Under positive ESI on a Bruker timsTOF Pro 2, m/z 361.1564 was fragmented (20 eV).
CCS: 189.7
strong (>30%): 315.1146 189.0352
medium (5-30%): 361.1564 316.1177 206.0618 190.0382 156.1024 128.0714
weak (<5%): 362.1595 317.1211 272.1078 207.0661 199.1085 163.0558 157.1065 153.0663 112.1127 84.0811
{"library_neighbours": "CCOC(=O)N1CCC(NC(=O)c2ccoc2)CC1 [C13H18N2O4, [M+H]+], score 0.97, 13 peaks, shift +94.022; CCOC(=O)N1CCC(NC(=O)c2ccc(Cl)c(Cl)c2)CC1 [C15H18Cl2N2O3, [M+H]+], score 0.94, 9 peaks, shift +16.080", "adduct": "[M+H]+", "neutral_mass": "360.1485", "formula": "C19H21FN2O4", "fragments": "315.1146 C17H16FN2O3+, 189.0352 C11H6FO2+, 156.1024 C8H14NO2+", "diagnostic_ions": "84.0811 = tetrahydropyridinium (piperidine type)", "rdbe": "10", "smiles": "C(C)OC(=O)N1CCC(NC(=O)c2ccc(-c3ccc(F)cc3)o2)CC1", "name": "ethyl 4-[5-(4-fluorophenyl)furan-2-amido]piperidine-1-carboxylate"}
